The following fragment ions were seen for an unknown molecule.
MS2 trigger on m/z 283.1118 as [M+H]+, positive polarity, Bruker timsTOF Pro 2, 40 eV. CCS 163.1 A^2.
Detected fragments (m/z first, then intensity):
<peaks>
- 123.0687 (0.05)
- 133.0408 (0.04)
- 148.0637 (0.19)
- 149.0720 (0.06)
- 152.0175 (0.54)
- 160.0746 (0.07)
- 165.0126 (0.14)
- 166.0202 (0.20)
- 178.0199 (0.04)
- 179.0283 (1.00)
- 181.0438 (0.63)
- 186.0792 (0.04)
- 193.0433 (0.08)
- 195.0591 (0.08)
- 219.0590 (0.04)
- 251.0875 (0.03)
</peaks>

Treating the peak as [M+H]+ leaves a neutral of 283.1118 - 1.0073 = 282.1045 Da.
Considering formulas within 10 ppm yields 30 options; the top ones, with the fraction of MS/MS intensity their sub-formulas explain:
C13H18N2O3S +2.5 ppm, 97%
C12H20ClFO4 +3.9 ppm, 67%
C11H20FO5P +4.6 ppm, 68%
C7H19N6O2PS +6.2 ppm, 75%
Most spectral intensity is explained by C13H18N2O3S; it sits at +2.5 ppm with RDBE 6.
Consistent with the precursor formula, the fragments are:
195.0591 C9H11N2OS+, loss of C4H8O2
193.0433 C9H9N2OS+, loss of C4H10O2
181.0438 C8H9N2OS+, loss of C5H10O2
179.0283 C8H7N2OS+, loss of C5H12O2
166.0202 C7H6N2OS+, loss of C6H13O2
165.0126 C7H5N2OS+, loss of C6H14O2
148.0637 C8H8N2O+, loss of C5H11O2S
Fragment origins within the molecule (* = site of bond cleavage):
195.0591 *CSc1nc2ccc(OC)cc2[nH]1
193.0433 *CSc1nc2ccc(OC)cc2[nH]1
181.0438 *Sc1nc2ccc(OC)cc2[nH]1
179.0283 *Sc1nc2ccc(OC)cc2[nH]1
Taken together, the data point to COCC(CSc1nc2ccc(OC)cc2[nH]1)OC (C13H18N2O3S).
